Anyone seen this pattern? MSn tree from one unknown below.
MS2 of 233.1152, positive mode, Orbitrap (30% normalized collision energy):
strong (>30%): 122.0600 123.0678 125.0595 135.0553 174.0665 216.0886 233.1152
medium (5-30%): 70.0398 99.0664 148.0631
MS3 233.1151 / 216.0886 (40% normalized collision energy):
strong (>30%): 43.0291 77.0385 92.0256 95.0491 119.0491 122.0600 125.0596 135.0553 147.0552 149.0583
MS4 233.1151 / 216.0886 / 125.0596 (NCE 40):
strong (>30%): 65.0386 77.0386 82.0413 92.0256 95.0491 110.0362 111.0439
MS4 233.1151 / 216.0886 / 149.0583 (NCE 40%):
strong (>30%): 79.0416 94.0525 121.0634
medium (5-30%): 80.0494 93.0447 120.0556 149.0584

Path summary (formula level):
C10H13N6O+, minus H3N gives C10H10N5O+
ADDUCT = [M+H]+
FORMULA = C10H12N6O
SMILES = COc1ccc(N=Nc2c(N)n[nH]c2N)cc1
